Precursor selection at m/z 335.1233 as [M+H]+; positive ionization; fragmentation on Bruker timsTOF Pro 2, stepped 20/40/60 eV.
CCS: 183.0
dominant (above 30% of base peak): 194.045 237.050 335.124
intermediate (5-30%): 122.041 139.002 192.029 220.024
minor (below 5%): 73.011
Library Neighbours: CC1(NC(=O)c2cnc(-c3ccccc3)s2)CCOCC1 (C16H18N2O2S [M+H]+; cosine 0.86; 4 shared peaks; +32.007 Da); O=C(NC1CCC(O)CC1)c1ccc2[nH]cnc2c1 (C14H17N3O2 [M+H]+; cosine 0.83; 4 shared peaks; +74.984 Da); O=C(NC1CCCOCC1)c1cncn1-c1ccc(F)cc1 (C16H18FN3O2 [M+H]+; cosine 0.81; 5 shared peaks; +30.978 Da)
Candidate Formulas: C11H19ClN6O4 (+1.2 ppm), C17H19FN2O2S (+2.7 ppm), C15H21F2O4P (+4.4 ppm); 78 CHNOPSFCl formulas within 10 ppm
Formula: C17H19FN2O2S
Fragments: 237.050 C11H10FN2OS+; 220.024 C11H7FNOS+; 194.045 C10H9FNS+; 192.029 C10H7FNS+
Smiles: Cc1nc(-c2ccc(F)cc2)sc1C(=O)NC1(CO)CCCC1
